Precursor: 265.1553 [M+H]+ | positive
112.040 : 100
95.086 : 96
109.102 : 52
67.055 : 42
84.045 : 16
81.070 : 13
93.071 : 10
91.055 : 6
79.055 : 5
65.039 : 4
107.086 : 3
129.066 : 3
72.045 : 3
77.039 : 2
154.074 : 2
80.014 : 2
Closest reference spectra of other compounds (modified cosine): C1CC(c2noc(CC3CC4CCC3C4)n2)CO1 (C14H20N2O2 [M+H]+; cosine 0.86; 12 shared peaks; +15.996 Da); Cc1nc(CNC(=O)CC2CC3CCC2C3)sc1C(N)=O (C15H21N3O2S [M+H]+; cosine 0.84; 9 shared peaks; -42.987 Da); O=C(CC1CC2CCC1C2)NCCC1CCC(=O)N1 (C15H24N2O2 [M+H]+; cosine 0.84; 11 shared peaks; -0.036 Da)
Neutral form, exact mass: 264.1474
Which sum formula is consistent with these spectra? C14H20N2O3
How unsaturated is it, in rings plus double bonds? 6
Write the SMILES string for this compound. COc1cc(CNC(=O)CC2CC3CCC2C3)on1
Instrument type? Bruker timsTOF Pro 2
CE: 40 eV
